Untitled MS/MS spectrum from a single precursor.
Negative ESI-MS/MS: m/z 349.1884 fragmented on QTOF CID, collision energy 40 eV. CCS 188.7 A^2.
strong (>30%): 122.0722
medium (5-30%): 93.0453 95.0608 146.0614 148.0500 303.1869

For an [M+HCOO]- ion, the uncharged species has mass 349.1884 - 44.9982 = 304.1902 Da.
formula_candidates=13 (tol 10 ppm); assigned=C16H24N4O2; error=+0.9 ppm; rdbe=7
Formulas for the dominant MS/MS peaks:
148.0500 C7H6N3O-, loss of C10H19NO3
122.0722 C6H8N3-, loss of C11H17NO4
95.0608 C5H7N2-, loss of C12H18N2O4
93.0453 C5H5N2-, loss of C12H20N2O4
Answer: C16H24N4O2, Cc1nccc(CNC(=O)NC2CCOCC23CCCC3)n1
